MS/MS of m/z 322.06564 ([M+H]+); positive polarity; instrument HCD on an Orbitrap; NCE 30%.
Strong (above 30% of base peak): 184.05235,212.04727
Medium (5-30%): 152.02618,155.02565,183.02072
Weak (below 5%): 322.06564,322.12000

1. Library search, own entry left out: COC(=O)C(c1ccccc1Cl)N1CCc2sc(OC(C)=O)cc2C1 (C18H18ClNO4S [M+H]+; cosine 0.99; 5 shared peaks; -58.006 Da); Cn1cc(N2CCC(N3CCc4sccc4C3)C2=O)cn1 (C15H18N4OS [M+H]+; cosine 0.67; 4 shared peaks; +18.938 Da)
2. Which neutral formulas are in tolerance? C8H20ClN3O4S2 (0.0 ppm), C12H14F3N3S2 (+0.7 ppm), C16H16ClNO2S (-2.1 ppm), C8H15Cl2F2N5O2 (+4.0 ppm), C11H19ClF3NS2 (-5.0 ppm); 38 CHNOPSFCl formulas within 5 ppm
3. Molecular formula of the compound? C16H16ClNO2S
4. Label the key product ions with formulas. 212.04727 C10H11ClNO2+; 184.05235 C9H11ClNO+; 183.02072 C9H8ClO2+; 155.02565 C8H8ClO+; 152.02618 C8H7ClN+
5. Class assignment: Amino acids, peptides, and analogues
6. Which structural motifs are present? ester; methoxy; tertiary amine; benzene ring; thiophene; aryl chloride
7. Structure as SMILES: COC(=O)C(c1ccccc1Cl)N1CCc2ccsc2C1
